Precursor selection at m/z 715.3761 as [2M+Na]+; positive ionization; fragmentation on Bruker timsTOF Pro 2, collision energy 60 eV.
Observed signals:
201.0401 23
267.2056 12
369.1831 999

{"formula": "C16H30N2O4S", "smiles": "CC(CCS(C)(=O)=O)NC(=O)N1CC(C)(C)OC2(CCCC2)C1"}
